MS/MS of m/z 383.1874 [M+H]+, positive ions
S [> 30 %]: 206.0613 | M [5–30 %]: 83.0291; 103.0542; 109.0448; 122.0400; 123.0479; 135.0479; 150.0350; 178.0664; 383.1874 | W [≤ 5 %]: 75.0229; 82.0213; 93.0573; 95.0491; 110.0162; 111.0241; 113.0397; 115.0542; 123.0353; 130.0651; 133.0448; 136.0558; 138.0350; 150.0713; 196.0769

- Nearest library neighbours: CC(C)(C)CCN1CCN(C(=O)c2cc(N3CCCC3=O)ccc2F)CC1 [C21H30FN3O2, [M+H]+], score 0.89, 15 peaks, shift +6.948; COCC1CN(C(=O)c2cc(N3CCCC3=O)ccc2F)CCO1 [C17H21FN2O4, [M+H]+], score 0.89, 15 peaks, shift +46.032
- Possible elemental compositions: C14H31N4O4PS (-0.6 ppm), C21H23FN4O2 (-1.0 ppm), C22H27N2O2P (-2.3 ppm), C16H32ClN2O4P (+3.4 ppm); 37 CHNOPSFCl formulas within 5 ppm
- What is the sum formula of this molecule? C21H23FN4O2
- Which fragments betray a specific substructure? 109.0448 = fluorobenzyl
- Connectivity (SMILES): Cc1ccncc1N1CCN(C(=O)c2cc(N3CCCC3=O)ccc2F)CC1
- MS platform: Orbitrap ID-X, MSn scans merged into one pseudo-MS2
- Collision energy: NCE 20/40/45/60 merged
